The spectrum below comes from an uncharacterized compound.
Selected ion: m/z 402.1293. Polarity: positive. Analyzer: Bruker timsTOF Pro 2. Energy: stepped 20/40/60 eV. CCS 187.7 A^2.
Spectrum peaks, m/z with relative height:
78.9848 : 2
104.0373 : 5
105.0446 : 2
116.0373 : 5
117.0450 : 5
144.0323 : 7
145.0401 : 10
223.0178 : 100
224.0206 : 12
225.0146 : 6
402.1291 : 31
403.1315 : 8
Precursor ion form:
[M+H]+
Exact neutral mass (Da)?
401.1209
So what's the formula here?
C20H20FN3O3S
Substructures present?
amide; benzene ring; pyridine; pyrrolidine; imidazole; aryl fluoride
Structure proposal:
CS(=O)(=O)c1nc(C(=O)N2CCCC2Cc2cccc(F)c2)c2ccccn12
